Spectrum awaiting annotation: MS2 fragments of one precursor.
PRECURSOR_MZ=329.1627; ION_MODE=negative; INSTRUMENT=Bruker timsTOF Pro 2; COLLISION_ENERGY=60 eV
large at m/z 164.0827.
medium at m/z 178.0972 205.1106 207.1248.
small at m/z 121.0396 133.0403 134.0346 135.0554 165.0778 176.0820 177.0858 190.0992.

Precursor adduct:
[M-H]-
Suggest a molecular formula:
C17H22N4O3
Structural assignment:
C1(c2cc(O)nc(N(C)C)n2)CCN(C(=O)c2c(C)coc2C)C1
